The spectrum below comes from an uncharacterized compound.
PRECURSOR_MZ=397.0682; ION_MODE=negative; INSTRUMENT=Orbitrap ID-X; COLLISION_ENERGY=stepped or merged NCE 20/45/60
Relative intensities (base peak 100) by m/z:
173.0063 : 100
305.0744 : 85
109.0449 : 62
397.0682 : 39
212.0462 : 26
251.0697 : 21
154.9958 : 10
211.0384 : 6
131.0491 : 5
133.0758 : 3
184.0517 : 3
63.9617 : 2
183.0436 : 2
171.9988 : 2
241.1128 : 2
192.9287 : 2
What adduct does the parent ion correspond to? [M-H]-. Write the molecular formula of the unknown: C17H19FN2O4S2. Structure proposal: Cc1ccc(N2CCCS2(=O)=O)cc1NS(=O)(=O)c1ccc(F)cc1C.
